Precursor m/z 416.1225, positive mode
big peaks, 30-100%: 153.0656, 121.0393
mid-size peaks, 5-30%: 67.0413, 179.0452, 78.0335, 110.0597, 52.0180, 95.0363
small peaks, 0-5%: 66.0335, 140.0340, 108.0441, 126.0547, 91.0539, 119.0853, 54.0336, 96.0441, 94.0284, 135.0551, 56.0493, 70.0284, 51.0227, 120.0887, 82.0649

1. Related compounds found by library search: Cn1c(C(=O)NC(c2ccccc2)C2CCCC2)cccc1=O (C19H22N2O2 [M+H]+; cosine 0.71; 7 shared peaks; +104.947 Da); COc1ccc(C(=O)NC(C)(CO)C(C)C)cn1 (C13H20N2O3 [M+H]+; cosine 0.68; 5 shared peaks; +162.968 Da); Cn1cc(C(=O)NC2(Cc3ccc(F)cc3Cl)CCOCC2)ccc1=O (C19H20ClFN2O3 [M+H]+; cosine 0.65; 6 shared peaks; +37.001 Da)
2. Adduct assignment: [M+H]+
3. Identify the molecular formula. C21H16F3N3O3
4. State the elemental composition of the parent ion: C21H17F3N3O3+
5. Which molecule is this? S1P1 Agonist III
6. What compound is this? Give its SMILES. COc1ccncc1C(=O)NC(=O)Nc1ccc(-c2ccccc2)c(C(F)(F)F)c1
7. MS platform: Orbitrap ID-X, MSn scans merged into one pseudo-MS2
8. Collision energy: NCE 20/30/40/60 merged
